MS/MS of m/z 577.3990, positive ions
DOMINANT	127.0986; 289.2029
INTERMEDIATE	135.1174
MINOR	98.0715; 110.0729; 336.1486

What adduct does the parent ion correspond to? [2M+H]+
Give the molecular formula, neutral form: C16H24N4O
Formula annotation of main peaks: 289.2029 C16H25N4O+, 135.1174 C10H15+, 127.0986 C5H11N4+
SMILES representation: CCn1cnnc1CNC(=O)C1C2CC3CC(C2)CC1C3
Which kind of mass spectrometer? Bruker timsTOF Pro 2
CE: stepped 20/40/60 eV
Collision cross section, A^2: 241.1
